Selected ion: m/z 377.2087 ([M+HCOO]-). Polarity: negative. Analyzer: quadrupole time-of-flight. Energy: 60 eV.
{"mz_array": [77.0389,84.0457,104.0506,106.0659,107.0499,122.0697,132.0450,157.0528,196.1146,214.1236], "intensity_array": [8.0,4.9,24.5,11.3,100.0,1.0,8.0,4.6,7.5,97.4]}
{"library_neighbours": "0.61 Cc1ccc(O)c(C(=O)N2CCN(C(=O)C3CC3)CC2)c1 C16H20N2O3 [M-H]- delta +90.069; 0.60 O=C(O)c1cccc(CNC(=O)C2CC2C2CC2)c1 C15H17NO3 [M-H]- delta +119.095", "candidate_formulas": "C19H28N2O3 (+1.5 ppm), C18H33ClO3 (-4.0 ppm), C14H29ClN6O (+4.1 ppm), C14H26F2N6O (-9.4 ppm); 18 CHNOPSFCl formulas within 10 ppm", "formula": "C19H28N2O3", "fragments": "214.1236 C14H16NO-; 107.0499 C7H7O-; 106.0659 C7H8N-; 104.0506 C7H6N-; 77.0389 C6H5-", "rdbe": "7", "name": "N-(2-hydroxy-1-phenylethyl)-2-[1-(morpholin-4-yl)cyclopentyl]acetamide", "smiles": "O=C(CC1(N2CCOCC2)CCCC1)NC(CO)c1ccccc1"}
